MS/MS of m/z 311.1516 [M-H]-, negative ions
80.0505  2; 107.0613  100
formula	C17H20N4O2
fragments	107.0613 C6H7N2-
smiles	Cc1cc(NC(=O)NC2CCCOC2c2ccncc2)ccn1
name	3-(2-methylpyridin-4-yl)-1-[(2R,3S)-2-(pyridin-4-yl)oxan-3-yl]urea
instrument	Bruker timsTOF Pro 2
collision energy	60 eV
ccs	187.8
